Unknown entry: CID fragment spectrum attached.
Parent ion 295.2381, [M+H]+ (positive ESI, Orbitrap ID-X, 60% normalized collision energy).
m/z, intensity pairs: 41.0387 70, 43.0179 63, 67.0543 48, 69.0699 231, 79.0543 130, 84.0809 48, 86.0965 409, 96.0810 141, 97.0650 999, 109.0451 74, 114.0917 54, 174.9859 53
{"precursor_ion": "C17H31N2O2+", "fragments": "114.0917 C6H12NO+; 97.0650 C6H9O+; 96.0810 C6H10N+; 86.0965 C5H12N+; 79.0543 C6H7+; 69.0699 C5H9+; 43.0179 C2H3O+; 41.0387 C3H5+", "diagnostic_ions": "84.0809 = tetrahydropyridinium (piperidine type)", "formula": "C17H30N2O2", "rdbe": "4", "smiles": "CC1(C)CC1C(=O)NCC1(N2CCCCC2)CCOCC1"}
